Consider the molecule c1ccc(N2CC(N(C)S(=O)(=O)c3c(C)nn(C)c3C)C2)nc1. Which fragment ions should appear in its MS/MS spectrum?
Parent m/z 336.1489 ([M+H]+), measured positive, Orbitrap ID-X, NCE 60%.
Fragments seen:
	107.0602 [100]
	119.0602 [59]
	96.0442 [37]
	133.0758 [31]
	57.0572 [22]
	56.0494 [19]
	173.0380 [12]
	120.0679 [9]
	78.0337 [7]
	105.0445 [7]
	70.0649 [6]
	162.1025 [4]
	123.0915 [3]
	123.0551 [2]
	109.0757 [2]
